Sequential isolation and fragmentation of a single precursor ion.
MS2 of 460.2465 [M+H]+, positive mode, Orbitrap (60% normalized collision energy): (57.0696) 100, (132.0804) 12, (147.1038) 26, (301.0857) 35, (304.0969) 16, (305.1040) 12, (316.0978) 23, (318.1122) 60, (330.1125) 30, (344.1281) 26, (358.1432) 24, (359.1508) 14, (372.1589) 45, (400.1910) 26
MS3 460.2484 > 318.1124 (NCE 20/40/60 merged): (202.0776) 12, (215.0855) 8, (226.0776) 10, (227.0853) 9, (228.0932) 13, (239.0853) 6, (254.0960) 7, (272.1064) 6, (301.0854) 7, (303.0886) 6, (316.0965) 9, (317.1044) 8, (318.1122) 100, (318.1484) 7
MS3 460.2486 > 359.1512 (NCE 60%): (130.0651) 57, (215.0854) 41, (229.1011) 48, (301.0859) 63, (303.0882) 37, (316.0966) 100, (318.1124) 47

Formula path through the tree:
C29H34NO4+ -(C9H18O)-> C20H16NO3+
C29H34NO4+ -(C6H13O)-> C23H21NO3+
- Formula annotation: C29H33NO4
- What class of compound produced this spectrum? Benzene and substituted derivatives / Terphenyls
- Elucidated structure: CC(C)(C)c1cc(-c2cc(-c3ccc(C(=O)O)cc3)ccc2OCCO)ccc1N1CCCC1
- What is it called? Trifarotene
